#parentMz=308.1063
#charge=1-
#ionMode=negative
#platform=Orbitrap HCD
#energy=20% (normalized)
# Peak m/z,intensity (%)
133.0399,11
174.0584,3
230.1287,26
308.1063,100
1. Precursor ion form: [M-H]-
2. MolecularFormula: C14H19N3O3S
3. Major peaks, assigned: 230.1287 C13H16N3O-, 174.0584 C7H12NO2S-, 133.0399 C7H5N2O-
4. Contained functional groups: sulfonamide; benzene ring; piperidine
5. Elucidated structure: CS(=O)(=O)N1CCC(CNc2nc3ccccc3o2)CC1
